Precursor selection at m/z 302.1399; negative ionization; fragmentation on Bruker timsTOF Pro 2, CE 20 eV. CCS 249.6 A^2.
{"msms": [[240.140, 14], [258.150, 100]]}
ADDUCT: [M-H]-
CANDIDATE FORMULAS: C17H21NO4 (+0.4 ppm), C15H18FN5O (-7.8 ppm), C9H22FN3O7 (+9.9 ppm); 23 CHNOPSFCl formulas within 10 ppm
FORMULA: C17H21NO4
NEUTRAL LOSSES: CO2 (carbon dioxide) to 258.150
SMILES: CCC(NC(=O)C1CC2CCC1O2)(C(=O)O)c1ccccc1
NAME: 2-({7-oxabicyclo[2.2.1]heptan-2-yl}formamido)-2-phenylbutanoic acid
